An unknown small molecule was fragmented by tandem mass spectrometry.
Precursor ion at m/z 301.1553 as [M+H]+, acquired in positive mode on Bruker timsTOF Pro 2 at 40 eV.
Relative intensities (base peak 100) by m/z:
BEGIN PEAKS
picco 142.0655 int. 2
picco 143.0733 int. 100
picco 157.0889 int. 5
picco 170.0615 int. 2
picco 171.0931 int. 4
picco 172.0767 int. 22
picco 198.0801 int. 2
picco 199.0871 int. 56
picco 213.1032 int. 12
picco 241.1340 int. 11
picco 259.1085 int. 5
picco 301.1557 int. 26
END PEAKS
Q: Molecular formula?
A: C17H20N2O3
Q: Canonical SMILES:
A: CCCN(CC(=O)OC)C(=O)c1ccc2nc(C)ccc2c1
